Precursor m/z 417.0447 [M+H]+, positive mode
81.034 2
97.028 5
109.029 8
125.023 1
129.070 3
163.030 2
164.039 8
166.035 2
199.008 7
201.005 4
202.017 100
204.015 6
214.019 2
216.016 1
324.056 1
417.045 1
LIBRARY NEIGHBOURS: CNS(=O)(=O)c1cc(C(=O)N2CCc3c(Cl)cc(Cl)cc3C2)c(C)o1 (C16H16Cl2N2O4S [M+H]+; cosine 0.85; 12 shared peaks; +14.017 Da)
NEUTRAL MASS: 416.0364
CANDIDATE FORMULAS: C18H14Cl2N6S (-0.8 ppm), C17H18Cl2N2O4S (+2.4 ppm), C16H18ClF4O2PS (-3.7 ppm), C19H14FN2O4PS (-5.2 ppm), C21H18ClO3PS (-6.9 ppm); 309 CHNOPSFCl formulas within 10 ppm
FORMULA: C17H18Cl2N2O4S
PRECURSOR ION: C17H19Cl2N2O4S+
SMILES: CNS(=O)(=O)c1cc(C(=O)N2CCc3c(Cl)cc(Cl)cc3C2C)c(C)o1
INSTRUMENT: Bruker timsTOF Pro 2
COLLISION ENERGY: 40 eV
CCS: 201.8
